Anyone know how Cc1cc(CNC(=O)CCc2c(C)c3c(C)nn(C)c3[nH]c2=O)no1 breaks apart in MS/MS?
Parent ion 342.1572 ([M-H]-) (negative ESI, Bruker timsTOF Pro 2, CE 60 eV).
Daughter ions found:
82.030, 100; 172.051, 9; 174.068, 9; 186.067, 39; 187.075, 11; 188.083, 49; 200.047, 26; 202.098, 38
